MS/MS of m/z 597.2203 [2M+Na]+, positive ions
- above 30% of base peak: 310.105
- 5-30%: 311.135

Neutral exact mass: 287.1158
Empirical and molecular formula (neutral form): C16H17NO4
Annotate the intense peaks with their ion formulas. 310.105 C16H17NNaO4+
MS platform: Bruker timsTOF Pro 2
Collision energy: 40 eV
Collision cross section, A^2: 235.1
